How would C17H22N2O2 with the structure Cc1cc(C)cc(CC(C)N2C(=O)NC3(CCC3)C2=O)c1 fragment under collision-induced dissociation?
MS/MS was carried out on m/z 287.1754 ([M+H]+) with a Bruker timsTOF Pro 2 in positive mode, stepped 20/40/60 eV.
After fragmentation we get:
mz: [77.039, 82.029, 91.055, 98.060, 103.055, 104.062, 105.070, 117.070, 119.086, 141.066, 147.117, 241.133]
intensity: [25, 35, 133, 229, 30, 30, 39, 44, 999, 160, 370, 36]
annotation: ["C6H5+", "C4H4NO+", "C7H7+", "C5H8NO+", "C8H7+", "C8H8+", "C8H9+", "C9H9+", "C9H11+", "C6H9N2O2+", "C11H15+", "C15H17N2O+"]
